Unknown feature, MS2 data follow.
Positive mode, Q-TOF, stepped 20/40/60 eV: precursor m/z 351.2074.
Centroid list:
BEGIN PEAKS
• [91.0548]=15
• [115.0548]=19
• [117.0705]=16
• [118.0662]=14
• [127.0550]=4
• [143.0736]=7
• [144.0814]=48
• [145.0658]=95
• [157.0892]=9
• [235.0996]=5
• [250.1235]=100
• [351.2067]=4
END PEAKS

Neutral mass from [M+H]+: 351.2074 - 1.0073 = 350.2001 Da.
33 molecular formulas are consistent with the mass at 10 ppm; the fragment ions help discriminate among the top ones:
C19H27FN2O3 -1.3 ppm, 68%
C22H26N2O2 +2.0 ppm, 100%
C17H27ClN6 +4.4 ppm, 68%
C15H23FN8O +6.4 ppm, 98%
C18H22N8 +9.7 ppm, 71%
Candidate C22H26N2O2 preferred (+2.0 ppm, RDBE 11); candidates such as C15H23FN8O achieve the same coverage only with more heteroatom kinds.
Annotated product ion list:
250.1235 C17H16NO+, loss of C5H11NO
145.0658 C10H9O+, loss of C12H18N2O
144.0814 C10H10N+, loss of C12H17NO2
117.0705 C9H9+, loss of C13H18N2O2
115.0548 C9H7+, loss of C13H20N2O2
Bond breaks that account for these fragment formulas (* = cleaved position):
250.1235 *Cc1ccccc1NCC1=Cc2ccccc2OC1
145.0658 *CC1=Cc2ccccc2OC1
The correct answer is 1-[(2-{[(2H-chromen-3-yl)methyl]amino}phenyl)methyl]piperidin-4-ol, C22H26N2O2, SMILES OC1CCN(Cc2ccccc2NCC2=Cc3ccccc3OC2)CC1.
